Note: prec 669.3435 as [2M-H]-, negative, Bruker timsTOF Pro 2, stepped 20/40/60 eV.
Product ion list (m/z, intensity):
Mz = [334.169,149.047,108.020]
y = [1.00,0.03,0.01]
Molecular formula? C16H22FN5O2
Can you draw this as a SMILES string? O=C(NCCc1nnc2c(=O)[nH]ccn12)C(F)CC1CCCCC1
